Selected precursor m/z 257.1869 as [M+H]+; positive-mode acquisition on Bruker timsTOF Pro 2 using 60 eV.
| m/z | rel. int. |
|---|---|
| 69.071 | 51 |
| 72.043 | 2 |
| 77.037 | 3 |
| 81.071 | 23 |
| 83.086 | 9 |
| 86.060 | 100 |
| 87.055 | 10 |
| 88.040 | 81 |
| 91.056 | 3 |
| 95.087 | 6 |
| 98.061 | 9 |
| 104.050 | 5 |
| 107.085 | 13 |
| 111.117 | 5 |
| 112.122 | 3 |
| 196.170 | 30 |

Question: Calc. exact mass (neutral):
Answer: 256.1787
Question: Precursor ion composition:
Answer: C13H25N2O3+
Question: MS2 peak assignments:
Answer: 196.170 C12H22NO+; 107.085 C8H11+; 88.040 C3H6NO2+; 87.055 C3H7N2O+; 86.060 C4H8NO+; 83.086 C6H11+; 81.071 C6H9+; 69.071 C5H9+
Question: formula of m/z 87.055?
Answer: C3H7N2O+
Question: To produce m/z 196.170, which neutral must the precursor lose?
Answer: CH3NO2
Question: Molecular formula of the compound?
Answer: C13H24N2O3
Question: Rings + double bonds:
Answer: 3
Question: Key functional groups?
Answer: amide, carbamate
Question: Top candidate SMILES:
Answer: CC1(C)CCC(CC(=O)NCCOC(N)=O)CC1
